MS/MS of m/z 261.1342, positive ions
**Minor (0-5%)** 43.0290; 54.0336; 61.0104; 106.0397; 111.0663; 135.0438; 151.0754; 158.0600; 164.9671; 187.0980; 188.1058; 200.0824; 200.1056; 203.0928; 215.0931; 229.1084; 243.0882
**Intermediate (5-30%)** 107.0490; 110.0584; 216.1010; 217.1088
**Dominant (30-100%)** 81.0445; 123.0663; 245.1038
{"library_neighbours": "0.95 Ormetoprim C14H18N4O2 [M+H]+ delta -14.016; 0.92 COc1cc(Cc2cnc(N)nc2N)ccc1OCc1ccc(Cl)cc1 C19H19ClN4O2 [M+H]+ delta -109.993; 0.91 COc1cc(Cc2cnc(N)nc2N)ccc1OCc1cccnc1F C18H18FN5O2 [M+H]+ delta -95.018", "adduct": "[M+H]+", "formula": "C13H16N4O2", "fragments": "245.1038 C12H13N4O2+, 217.1088 C11H13N4O+, 123.0663 C5H7N4+", "diagnostic_ions": "107.0490 = hydroxybenzyl", "name": "Diaveridine", "smiles": "COc1ccc(Cc2cnc(N)nc2N)cc1OC", "instrument": "Orbitrap ID-X", "collision_energy": "NCE 60%"}
